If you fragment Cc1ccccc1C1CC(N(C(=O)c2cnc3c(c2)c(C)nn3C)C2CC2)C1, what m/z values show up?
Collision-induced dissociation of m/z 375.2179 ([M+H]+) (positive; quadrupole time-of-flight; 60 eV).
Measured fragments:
    105.071 / 46 "C8H9+"
    115.055 / 25 "C9H7+"
    117.071 / 18 "C9H9+"
    119.062 / 23
    129.071 / 24 "C10H9+"
    130.078 / 34 "C10H10+"
    146.072 / 100 "C8H8N3+"
    174.068 / 98 "C9H8N3O+"
CCS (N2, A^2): 198.9
